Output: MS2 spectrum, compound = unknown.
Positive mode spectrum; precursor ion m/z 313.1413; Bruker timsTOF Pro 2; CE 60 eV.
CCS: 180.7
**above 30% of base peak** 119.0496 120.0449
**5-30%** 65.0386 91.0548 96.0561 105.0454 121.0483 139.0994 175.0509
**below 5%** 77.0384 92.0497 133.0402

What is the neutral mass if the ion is [M+H]+? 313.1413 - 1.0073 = 312.1340 Da.
Filtering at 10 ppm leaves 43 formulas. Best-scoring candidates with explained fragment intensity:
C15H16N6O2 +1.8 ppm, 100%
C12H17FN6O3 -1.9 ppm, 100%
C13H21N4O3P -3.5 ppm, 100%
Tied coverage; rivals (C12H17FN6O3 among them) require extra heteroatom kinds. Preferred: C15H16N6O2, +1.8 ppm, RDBE 11.
Subformula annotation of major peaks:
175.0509 C9H7N2O2+, loss of C6H10N4
139.0994 C6H11N4+, loss of C9H6N2O2
105.0454 C6H5N2+, loss of C9H12N4O2
96.0561 C4H6N3+, loss of C11H11N3O2
65.0386 C5H5+, loss of C10H12N6O2
Cleavage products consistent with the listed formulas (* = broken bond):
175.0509 *C(=O)c1cc(-c2ccc(C)o2)n[nH]1
139.0994 *N1CCn2c(C)nnc2C1
Best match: Cc1ccc(-c2cc(C(=O)N3CCn4c(C)nnc4C3)[nH]n2)o1 [C15H16N6O2]
